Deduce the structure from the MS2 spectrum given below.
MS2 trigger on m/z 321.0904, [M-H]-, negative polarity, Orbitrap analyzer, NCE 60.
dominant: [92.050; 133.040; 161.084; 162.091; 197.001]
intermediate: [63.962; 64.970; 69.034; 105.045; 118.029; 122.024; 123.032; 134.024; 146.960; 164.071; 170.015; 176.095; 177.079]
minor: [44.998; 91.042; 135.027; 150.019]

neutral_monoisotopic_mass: 322.0987. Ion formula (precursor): C15H17N2O4S-. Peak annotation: 197.001 C7H5N2O3S-, 162.091 C10H12NO-, 161.084 C10H11NO-, 92.050 C6H6N-, 63.962 O2S-. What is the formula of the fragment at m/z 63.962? O2S-. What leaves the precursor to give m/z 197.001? C8H12O. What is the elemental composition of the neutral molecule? C15H18N2O4S. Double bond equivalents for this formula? 8. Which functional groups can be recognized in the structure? amide, sulfonamide, benzene ring, furan. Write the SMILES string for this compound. CCCC(=O)Nc1ccc(S(=O)(=O)NCc2ccco2)cc1. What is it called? N-(4-{[(2-furylmethyl)amino]sulfonyl}phenyl)butanamide.
